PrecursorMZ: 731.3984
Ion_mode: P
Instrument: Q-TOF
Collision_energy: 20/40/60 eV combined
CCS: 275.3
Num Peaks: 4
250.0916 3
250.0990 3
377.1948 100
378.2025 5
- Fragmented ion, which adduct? [2M+Na]+
- What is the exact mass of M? 354.2056
- Elemental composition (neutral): C20H26N4O2
- Assign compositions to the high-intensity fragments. 377.1948 C20H26N4NaO2+, 250.0990 C15H12N3O+
- Anyone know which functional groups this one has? alcohol; urea; benzene ring; piperidine; pyrrolidine; imidazole
- Connectivity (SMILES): O=C(NCCc1nccn1Cc1ccccc1)N1C2CCC1CC(O)C2
- Which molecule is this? N-[2-(1-benzyl-1H-imidazol-2-yl)ethyl]-3-hydroxy-8-azabicyclo[3.2.1]octane-8-carboxamide
